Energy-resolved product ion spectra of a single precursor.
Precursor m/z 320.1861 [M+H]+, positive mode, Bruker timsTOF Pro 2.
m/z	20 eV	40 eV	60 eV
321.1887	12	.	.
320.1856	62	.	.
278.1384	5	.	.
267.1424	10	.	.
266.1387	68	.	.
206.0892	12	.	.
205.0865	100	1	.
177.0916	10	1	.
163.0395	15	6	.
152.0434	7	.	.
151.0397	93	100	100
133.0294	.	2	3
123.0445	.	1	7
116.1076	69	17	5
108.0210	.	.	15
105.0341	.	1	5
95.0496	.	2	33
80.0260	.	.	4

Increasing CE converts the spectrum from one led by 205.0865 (C12H13O3+) to one led by 151.0397 (C8H7O3+).
For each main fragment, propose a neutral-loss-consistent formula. 266.1387 C14H20NO4+, 205.0865 C12H13O3+, 163.0395 C9H7O3+, 151.0397 C8H7O3+, 116.1076 C6H14NO+, 108.0210 C6H4O2+, 95.0496 C6H7O+. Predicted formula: C18H25NO4. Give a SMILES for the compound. COc1ccc(C(=O)N2CCOCCC2C)c(OCC2CC2)c1.
